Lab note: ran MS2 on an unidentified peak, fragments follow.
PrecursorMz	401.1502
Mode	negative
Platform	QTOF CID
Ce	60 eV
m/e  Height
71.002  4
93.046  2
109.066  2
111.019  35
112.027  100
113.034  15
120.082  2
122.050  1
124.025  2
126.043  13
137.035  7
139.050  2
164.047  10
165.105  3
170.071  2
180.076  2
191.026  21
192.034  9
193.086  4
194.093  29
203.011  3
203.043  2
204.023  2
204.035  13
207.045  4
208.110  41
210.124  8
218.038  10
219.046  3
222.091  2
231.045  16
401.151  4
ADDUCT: [M-H]-
FORMULA: C19H23ClN6O2
SMILES: Cn1c(CN2CCC(C3(C)NC(=O)NC3=O)CC2)nnc1-c1ccc(Cl)cc1
